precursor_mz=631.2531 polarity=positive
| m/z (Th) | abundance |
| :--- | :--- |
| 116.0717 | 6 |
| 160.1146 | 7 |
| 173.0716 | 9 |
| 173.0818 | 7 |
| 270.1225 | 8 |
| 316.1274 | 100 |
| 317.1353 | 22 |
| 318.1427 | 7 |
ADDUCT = [2M+H]+
FORMULA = C16H17N3O4
FRAGMENTS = 316.1274 C16H18N3O4+; 270.1225 C15H16N3O2+; 173.0716 C10H9N2O+; 116.0717 C5H10NO2+
GROUPS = carboxylic acid, amide, benzene ring, pyrrolidine
SMILES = Cn1nc(CC(=O)N2CCCC2C(=O)O)c2ccccc2c1=O
INSTRUMENT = Bruker timsTOF Pro 2
COLLISION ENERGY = 40 eV
CCS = 237.3
